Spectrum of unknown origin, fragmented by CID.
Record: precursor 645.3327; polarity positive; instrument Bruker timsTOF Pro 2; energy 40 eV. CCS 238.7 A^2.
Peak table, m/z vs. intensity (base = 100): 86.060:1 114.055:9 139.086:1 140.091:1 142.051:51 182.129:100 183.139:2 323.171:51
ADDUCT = [2M+H]+
FORMULA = C15H22N4O4
GROUPS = amide; lactam; piperidine; morpholine
SMILES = Cc1nnc(C2CCCN(C(=O)CN3CCOCC3=O)C2C)o1
NAME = 4-{2-[(2S,3S)-2-methyl-3-(5-methyl-1,3,4-oxadiazol-2-yl)piperidin-1-yl]-2-oxoethyl}morpholin-3-one
